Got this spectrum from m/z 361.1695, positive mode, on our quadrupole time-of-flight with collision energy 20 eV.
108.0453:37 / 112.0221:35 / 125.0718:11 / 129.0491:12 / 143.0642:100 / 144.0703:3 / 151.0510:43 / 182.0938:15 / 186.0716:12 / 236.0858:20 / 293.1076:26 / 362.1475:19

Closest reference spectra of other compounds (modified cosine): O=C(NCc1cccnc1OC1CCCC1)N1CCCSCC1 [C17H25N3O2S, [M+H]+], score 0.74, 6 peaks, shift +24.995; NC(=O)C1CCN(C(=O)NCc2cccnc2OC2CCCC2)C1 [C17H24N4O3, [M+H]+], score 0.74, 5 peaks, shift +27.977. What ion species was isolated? [M+H]+. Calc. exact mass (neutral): 360.1620. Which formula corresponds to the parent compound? C18H24N4O2S. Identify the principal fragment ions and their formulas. 293.1076 C13H17N4O2S+, 151.0510 C7H7N2O2+, 143.0642 C6H11N2S+, 112.0221 C5H6NS+, 108.0453 C6H6NO+. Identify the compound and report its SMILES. C1CCC(Oc2ncccc2CNC(=O)N(C)Cc2cnc(C)s2)C1. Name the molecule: 1-{[2-(cyclopentyloxy)pyridin-3-yl]methyl}-3-methyl-3-[(2-methyl-1,3-thiazol-5-yl)methyl]urea.
